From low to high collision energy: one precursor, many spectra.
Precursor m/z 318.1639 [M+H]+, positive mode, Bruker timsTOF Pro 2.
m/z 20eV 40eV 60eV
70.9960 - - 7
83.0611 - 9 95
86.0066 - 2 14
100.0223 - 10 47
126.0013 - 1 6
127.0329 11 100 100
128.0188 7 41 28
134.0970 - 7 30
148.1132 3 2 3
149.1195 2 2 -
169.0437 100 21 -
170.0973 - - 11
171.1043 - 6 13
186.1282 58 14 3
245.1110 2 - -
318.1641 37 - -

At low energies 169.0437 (C7H9N2OS+) dominates the spectrum; 127.0329 (C5H7N2S+) does so at high energies.
1. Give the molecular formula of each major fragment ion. 169.0437 C7H9N2OS+; 134.0970 C9H12N+; 127.0329 C5H7N2S+; 100.0223 C4H6NS+; 86.0066 C3H4NS+
2. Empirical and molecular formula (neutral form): C17H23N3OS
3. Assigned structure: CCN(Cc1csc(N(C)C(C)=O)n1)c1cc(C)cc(C)c1
